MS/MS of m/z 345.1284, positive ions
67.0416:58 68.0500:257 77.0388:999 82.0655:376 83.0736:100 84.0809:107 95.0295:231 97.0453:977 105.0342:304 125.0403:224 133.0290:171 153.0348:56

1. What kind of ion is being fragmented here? [M+H]+
2. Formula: C15H21FN2O4S
3. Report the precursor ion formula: C15H22FN2O4S+
4. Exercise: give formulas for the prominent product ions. 125.0403 C7H6FO+; 97.0453 C6H6F+; 95.0295 C6H4F+; 84.0809 C5H10N+; 83.0736 C5H9N+; 82.0655 C5H8N+; 77.0388 C6H5+; 68.0500 C4H6N+
5. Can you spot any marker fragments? 77.0388 = phenyl
6. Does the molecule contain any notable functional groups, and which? carboxylic acid; tertiary amine; sulfonamide; benzene ring; pyrrolidine; aryl fluoride
7. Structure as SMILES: Fc1c(C(=O)O)cc(C)cc1S(=O)(=O)N1CCC(CN(C)C)C1
8. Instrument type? Bruker timsTOF Pro 2
9. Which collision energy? 60 eV
10. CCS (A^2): 178.4
